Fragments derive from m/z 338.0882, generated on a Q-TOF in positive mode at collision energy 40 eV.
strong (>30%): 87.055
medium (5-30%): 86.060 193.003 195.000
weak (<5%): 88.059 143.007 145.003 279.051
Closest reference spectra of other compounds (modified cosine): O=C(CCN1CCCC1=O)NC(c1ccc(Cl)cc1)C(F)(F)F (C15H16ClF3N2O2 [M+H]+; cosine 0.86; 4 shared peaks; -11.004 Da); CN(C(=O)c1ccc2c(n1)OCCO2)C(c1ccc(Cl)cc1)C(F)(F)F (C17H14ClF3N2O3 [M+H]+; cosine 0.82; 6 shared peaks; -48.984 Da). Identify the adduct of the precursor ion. [M+H]+. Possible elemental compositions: C13H15ClF3N3O2 (+1.3 ppm), C13H17F2NO5S (+4.1 ppm), C14H16N3O5P (-5.4 ppm), C12H17ClFN3O5 (-9.4 ppm); 80 CHNOPSFCl formulas within 10 ppm. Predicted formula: C13H15ClF3N3O2. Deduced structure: CC(=O)NCCNC(=O)NC(c1ccc(Cl)cc1)C(F)(F)F.
